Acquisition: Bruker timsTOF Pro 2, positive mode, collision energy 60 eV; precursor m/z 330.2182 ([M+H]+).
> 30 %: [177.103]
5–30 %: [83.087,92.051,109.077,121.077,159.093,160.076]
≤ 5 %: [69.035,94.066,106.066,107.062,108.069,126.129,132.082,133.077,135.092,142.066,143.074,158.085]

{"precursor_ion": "C19H28N3O2+", "fragments": "177.103 C10H13N2O+; 159.093 C10H11N2+; 121.077 C7H9N2+", "formula": "C19H27N3O2", "smiles": "CN(CC(=O)Nc1cccc(N2CCCC2=O)c1)C1CCCCC1"}
